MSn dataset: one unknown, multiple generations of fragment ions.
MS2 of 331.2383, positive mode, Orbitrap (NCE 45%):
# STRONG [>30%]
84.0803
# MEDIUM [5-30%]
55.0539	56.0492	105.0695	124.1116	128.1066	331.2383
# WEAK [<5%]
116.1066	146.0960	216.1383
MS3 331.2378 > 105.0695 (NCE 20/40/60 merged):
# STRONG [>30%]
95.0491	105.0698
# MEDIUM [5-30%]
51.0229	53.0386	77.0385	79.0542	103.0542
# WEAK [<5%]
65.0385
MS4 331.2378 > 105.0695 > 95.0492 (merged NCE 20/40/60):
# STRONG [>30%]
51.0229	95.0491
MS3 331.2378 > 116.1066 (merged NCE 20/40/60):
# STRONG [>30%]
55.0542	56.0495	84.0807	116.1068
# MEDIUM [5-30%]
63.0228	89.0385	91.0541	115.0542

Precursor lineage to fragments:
C20H31N2O2+ -(C12H22N2O2)-> C8H9+
C20H31N2O2+ -(C14H17NO)-> C6H14NO+
Q: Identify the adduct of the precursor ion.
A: [M+H]+
Q: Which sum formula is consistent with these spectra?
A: C20H30N2O2
Q: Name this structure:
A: 1-{4-methoxy-[1,4'-bipiperidine]-1'-yl}-2-(3-methylphenyl)ethan-1-one
Q: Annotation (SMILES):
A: COC1CCN(C2CCN(C(=O)Cc3cccc(C)c3)CC2)CC1
